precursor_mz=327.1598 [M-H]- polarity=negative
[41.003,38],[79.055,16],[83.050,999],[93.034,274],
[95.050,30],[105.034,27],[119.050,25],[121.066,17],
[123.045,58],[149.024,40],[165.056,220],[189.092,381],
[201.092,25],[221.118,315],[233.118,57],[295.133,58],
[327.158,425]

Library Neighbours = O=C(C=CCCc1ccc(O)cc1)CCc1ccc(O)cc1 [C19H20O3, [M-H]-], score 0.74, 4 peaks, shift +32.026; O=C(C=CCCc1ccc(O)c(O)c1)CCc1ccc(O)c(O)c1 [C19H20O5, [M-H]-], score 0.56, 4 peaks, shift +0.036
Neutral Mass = 328.1675
Formula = C20H24O4
Class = Linear diarylheptanoids
Smiles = COC(CCc1ccc(O)cc1)CC(=O)CCc1ccc(O)cc1
Name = 1,7-Bis(4-hydroxyphenyl)-5-methoxy-3-heptanone
Instrument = Orbitrap ID-X
Collision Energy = stepped or merged NCE 20/30/60
